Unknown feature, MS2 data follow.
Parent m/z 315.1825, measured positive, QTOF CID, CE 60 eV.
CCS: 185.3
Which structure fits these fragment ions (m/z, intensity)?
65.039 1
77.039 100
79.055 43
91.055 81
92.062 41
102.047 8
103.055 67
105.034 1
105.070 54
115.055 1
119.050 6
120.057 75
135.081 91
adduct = [M+H]+
formula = C17H22N4O2
groups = lactam, methoxy, secondary amine, benzene ring, pyrazole
smiles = N(Cc1ccc(C)c(OC)c1)C1CCN(c2cnn(C)c2)C1=O
